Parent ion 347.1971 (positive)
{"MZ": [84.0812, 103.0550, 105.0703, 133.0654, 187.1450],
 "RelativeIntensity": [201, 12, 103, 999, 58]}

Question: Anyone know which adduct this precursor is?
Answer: [M+H]+
Question: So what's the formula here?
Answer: C19H26N2O4
Question: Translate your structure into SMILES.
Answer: C(=O)(C1CCc2cccc(O)c21)N1CCC(N(C)C(=O)OCC)CC1
Question: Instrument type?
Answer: Bruker timsTOF Pro 2
Question: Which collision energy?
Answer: 40 eV
Question: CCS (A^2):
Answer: 183.6
